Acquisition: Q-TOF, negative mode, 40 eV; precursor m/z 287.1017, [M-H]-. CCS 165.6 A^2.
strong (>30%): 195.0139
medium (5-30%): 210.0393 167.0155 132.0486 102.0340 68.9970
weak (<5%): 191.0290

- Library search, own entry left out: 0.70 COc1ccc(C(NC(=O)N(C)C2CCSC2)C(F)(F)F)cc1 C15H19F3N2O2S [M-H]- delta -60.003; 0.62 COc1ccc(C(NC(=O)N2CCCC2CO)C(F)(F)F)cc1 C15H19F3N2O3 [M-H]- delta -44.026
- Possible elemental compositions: C9H21ClN2O6 (+0.6 ppm), C13H15F3N2O2 (+1.4 ppm), C9H22FN2O3PS (+5.9 ppm); 34 CHNOPSFCl formulas within 10 ppm
- Which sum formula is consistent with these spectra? C13H15F3N2O2
- Give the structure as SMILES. C=CCNC(=O)NC(c1ccc(OC)cc1)C(F)(F)F
- Name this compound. 3-(prop-2-en-1-yl)-1-[2,2,2-trifluoro-1-(4-methoxyphenyl)ethyl]urea
